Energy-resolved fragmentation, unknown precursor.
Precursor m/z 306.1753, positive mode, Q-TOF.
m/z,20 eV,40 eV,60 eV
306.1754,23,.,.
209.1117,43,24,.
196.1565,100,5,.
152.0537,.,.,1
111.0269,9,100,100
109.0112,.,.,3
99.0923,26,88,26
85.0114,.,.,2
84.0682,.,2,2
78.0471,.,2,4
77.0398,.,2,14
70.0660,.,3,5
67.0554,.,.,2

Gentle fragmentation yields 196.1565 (C9H18N5+) as the main ion, while stronger fragmentation makes 111.0269 (C6H7S+) the main ion.
ADDUCT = [M+H]+
FRAGMENTS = 209.1117 C11H17N2S+; 196.1565 C9H18N5+; 111.0269 C6H7S+; 99.0923 C5H11N2+
FORMULA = C15H23N5S
SMILES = c1(CN2CCN(C(C)c3ccsc3)CC2)nnc(C)n1C
